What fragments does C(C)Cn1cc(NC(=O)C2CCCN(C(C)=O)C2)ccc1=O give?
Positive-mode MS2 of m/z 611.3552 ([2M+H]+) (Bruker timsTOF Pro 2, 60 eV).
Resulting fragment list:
     Mass  Int. [%]       Ion
   84.081        12   C5H10N+
  112.077        29  C6H10NO+
  126.091        23  C7H12NO+
  153.103        93 C8H13N2O+
  154.088        19 C8H12NO2+
  246.151         8
  246.160        12 C14H20N3O+
  288.170         5 C16H22N3O2+
  306.182       100 C16H24N3O3+
CCS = 273.0
